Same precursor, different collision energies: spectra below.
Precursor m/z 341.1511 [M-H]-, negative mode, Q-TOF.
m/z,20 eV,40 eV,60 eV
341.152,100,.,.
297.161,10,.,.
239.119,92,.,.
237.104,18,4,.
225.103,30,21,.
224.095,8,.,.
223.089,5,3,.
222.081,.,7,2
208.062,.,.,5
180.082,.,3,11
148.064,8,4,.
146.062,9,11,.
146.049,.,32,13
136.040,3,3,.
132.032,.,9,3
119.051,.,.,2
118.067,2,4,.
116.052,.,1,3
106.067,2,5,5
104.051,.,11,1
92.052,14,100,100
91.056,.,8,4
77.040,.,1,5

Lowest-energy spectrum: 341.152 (C19H21N2O4-) on top. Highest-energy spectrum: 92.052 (C6H6N-) on top.
FORMULA	C19H22N2O4
NAME	5-[benzyl(2-hydroxy-2-methylpropyl)carbamoyl]-6-methylpyridine-3-carboxylic acid
SMILES	Cc1ncc(C(=O)O)cc1C(=O)N(Cc1ccccc1)CC(C)(C)O
